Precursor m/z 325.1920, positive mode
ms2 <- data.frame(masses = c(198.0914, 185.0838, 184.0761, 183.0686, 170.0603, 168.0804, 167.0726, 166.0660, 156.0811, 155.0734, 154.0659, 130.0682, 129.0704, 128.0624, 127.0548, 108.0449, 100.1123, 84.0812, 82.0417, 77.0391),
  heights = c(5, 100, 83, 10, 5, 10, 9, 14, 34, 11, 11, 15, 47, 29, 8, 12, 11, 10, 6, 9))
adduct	[M+H]+
candidate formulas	C20H24N2O2 (+2.9 ppm), C12H28N4O4S (+4.9 ppm), C15H24F4N2O (+6.9 ppm); 27 CHNOPSFCl formulas within 10 ppm
formula	C20H24N2O2
diagnostic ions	84.0812 = tetrahydropyridinium (piperidine type); 77.0391 = phenyl
smiles	C1CN(C(=O)COc2ccc(Nc3ccccc3)cc2)CCC1C
instrument	Bruker timsTOF Pro 2
collision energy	60 eV
ccs	190.0
